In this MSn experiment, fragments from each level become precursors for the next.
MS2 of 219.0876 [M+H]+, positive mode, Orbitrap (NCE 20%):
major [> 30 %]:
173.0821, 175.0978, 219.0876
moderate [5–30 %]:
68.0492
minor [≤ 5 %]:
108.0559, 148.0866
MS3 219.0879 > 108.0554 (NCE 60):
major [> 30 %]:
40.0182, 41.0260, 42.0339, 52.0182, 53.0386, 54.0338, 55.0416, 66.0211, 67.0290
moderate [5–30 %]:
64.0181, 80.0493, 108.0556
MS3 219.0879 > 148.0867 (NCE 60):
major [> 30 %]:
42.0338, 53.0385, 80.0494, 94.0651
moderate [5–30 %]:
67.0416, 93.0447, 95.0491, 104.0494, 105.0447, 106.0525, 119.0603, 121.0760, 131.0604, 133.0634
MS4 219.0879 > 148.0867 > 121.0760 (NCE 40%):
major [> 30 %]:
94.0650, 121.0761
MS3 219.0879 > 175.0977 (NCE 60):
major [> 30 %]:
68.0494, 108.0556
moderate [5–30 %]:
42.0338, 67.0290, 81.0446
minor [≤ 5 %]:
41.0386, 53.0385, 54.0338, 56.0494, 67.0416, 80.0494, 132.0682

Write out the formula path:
C10H11N4O2+ -(CO2)-> C9H11N4+
Give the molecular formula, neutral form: C10H10N4O2. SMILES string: Cc1cnc(-c2ccn(C)n2)nc1C(=O)O.
